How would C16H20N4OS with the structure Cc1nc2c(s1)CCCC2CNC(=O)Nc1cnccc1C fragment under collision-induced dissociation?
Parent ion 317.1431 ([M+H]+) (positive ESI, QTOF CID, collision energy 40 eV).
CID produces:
91.0547 (32), 107.0608 (55, C6H7N2+), 125.0426 (86, C7H9S+), 135.0559 (999, C7H7N2O+), 154.0693 (92, C8H12NS+), 166.0693 (525, C9H12NS+), 183.0960 (115, C9H15N2S+)
